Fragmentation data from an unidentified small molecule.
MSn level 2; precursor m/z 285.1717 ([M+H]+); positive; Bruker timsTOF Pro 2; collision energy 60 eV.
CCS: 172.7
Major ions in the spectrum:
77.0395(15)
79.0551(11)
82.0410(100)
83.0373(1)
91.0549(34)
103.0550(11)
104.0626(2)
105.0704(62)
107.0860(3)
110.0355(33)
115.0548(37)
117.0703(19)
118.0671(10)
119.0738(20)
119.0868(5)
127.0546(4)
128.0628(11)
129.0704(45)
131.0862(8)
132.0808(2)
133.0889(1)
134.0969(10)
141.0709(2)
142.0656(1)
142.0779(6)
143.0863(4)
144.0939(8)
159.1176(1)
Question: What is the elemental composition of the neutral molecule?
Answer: C16H20N4O
Question: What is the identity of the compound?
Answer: 1-[2-methyl-4-(4-methylphenyl)pyrrolidin-1-yl]-2-(1H-1,2,4-triazol-3-yl)ethan-1-one
Question: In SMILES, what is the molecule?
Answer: c1(C)ccc(C2CC(C)N(C(=O)Cc3nc[nH]n3)C2)cc1
